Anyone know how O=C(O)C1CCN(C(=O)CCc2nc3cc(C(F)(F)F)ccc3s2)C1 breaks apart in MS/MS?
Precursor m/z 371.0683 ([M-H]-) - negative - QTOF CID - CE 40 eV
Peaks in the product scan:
327.078|0.15(C15H14F3N2OS-) 273.032|0.33(C11H8F3N2OS-) 230.025|0.06 228.009|0.10 201.994|1.00(C8H3F3NS-) 192.010|0.25 191.002|0.65 181.988|0.11(C8H2F2NS-) 114.057|0.87(C5H8NO2-)
CCS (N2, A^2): 194.1
